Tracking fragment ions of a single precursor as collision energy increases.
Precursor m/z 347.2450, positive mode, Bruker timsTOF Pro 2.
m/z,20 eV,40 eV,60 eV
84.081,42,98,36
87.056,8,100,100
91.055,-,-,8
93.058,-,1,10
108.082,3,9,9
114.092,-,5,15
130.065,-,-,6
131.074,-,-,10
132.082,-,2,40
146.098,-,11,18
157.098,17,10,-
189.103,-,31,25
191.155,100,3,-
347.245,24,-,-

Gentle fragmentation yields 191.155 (C12H19N2+) as the main ion, while stronger fragmentation makes 87.056 (C3H7N2O+) the main ion.
adduct	[M+H]+
formula	C19H30N4O2
smiles	CC(C)C(=O)NCCNC(=O)N1CCC(N(C)c2ccccc2)CC1
name	2-methyl-N-[2-({4-[methyl(phenyl)amino]piperidine-1-carbonyl}amino)ethyl]propanamide
